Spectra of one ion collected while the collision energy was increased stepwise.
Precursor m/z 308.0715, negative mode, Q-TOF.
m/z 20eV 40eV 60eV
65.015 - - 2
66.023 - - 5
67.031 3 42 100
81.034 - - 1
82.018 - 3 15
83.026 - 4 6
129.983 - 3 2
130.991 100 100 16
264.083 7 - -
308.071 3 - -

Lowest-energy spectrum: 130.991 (C3H3N2O2S-) on top. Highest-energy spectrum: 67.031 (C3H3N2-) on top.
- What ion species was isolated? [M-H]-
- For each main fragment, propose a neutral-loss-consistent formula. 130.991 C3H3N2O2S-; 67.031 C3H3N2-
- From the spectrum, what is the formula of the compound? C13H15N3O4S
- Which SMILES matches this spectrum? OC(=O)C(C)(C)c1ccc(NS(=O)(=O)c2cnc[nH]2)cc1
